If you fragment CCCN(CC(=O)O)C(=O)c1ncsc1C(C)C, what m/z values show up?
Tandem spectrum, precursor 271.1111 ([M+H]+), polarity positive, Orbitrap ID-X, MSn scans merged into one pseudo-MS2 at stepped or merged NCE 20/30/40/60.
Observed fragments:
> 30 %: 126.0371 [C6H8NS+], 172.0427. 5–30 %: 55.0542 [C4H7+], 58.9949, 65.0385, 72.0806 [C4H10N+], 82.0651 [C5H8N+], 99.0262, 154.0320 [C7H8NOS+]. ≤ 5 %: 44.9794, 86.0058 [C3H4NS+], 225.1057 [C11H17N2OS+].
